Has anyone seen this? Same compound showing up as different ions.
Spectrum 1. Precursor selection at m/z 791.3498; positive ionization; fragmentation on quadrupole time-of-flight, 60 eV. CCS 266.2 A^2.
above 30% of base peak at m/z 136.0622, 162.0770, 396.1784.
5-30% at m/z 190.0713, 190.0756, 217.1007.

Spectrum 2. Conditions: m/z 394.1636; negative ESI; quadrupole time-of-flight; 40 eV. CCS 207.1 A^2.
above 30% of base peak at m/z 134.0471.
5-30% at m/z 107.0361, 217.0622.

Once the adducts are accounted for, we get 395.1713 from 791.3498 as [2M+H]+, 395.1709 from 394.1636 as [M-H]-.
Which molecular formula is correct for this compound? C19H21N7O3
Which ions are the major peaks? from the [2M+H]+ precursor, 396.1784 C19H22N7O3+; 162.0770 C7H8N5+; 136.0622 C5H6N5+
Candidate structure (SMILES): COc1cc(NC(=O)C(C)n2cnc3c(N)ncnc32)ccc1N1CCCC1=O
